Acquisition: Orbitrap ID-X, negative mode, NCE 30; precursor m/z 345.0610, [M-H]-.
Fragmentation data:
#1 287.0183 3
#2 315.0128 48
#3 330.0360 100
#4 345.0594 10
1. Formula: C17H14O8
2. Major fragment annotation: 330.0360 C16H10O8-, 315.0128 C15H7O8-
3. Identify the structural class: Flavonoids / O-methylated flavonoids
4. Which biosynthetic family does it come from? Shikimates and Phenylpropanoids > Flavonoids > Flavonols
5. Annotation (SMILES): COc1c(O)cc2oc(-c3ccc(O)c(O)c3)c(OC)c(=O)c2c1O
6. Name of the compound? Axillarin
7. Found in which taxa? Artemisia annua, Iva hayesiana and 57 more
